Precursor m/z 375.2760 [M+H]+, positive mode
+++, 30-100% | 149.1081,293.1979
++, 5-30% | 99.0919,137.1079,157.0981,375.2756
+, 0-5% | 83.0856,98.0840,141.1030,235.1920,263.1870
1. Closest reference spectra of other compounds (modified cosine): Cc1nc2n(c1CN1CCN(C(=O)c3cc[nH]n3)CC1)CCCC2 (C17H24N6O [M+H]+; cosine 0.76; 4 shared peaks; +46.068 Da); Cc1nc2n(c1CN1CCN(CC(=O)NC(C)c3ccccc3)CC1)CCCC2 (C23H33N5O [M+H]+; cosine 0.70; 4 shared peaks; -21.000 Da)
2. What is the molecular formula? C21H34N4O2
3. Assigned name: 2-(cyclohexyloxy)-1-[4-({2-methyl-5H,6H,7H,8H-imidazo[1,2-a]pyridin-3-yl}methyl)piperazin-1-yl]ethan-1-one
4. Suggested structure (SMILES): Cc1nc2n(c1CN1CCN(C(=O)COC3CCCCC3)CC1)CCCC2
5. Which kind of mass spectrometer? Bruker timsTOF Pro 2
6. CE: 40 eV
7. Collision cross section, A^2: 202.6
